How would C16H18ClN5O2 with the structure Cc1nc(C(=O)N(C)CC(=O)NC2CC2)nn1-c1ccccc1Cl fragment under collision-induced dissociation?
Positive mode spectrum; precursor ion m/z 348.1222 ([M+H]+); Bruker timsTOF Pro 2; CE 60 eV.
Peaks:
# > 30 %
220.0279 151.0064
# 5–30 %
179.0013 139.0064 111.0006 99.0008
# ≤ 5 %
238.0383 123.0009 115.0299
Ion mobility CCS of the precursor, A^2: 181.9
